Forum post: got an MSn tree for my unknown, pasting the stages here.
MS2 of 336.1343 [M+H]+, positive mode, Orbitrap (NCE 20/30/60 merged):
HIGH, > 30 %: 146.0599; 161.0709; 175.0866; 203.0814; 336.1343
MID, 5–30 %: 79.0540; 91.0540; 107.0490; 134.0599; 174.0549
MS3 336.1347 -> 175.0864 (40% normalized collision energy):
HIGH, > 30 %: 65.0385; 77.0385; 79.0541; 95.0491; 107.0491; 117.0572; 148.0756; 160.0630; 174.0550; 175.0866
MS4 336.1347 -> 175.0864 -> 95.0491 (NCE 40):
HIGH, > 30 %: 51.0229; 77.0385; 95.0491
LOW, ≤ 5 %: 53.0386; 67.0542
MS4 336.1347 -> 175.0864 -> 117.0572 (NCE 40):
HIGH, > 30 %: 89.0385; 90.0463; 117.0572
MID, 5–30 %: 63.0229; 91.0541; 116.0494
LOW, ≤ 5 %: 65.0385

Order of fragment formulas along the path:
C19H18N3O3+ -(C9H7NO2)-> C10H11N2O+ -(C4H4N2)-> C6H7O+
C19H18N3O3+ -(C9H7NO2)-> C10H11N2O+ -(C2H4NO)-> C8H7N+
FORMULA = C19H17N3O3
SMILES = COc1ccccc1-c1cc(CNc2nc3cc(C)ccc3o2)on1
